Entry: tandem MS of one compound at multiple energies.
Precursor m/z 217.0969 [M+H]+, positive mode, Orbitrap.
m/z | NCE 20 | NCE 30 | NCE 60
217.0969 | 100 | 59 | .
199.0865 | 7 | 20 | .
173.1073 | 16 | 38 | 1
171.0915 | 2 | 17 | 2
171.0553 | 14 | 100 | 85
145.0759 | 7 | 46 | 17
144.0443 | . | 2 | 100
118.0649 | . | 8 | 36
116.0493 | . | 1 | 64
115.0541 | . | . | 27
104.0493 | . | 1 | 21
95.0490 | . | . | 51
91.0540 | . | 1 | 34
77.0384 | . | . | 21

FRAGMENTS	199.0865 C12H11N2O+, 173.1073 C11H13N2+, 171.0915 C11H11N2+, 171.0553 C10H7N2O+, 145.0759 C9H9N2+, 77.0384 C6H5+
FORMULA	C12H12N2O2
SMILES	CCn1ncc(C(=O)O)c1-c1ccccc1
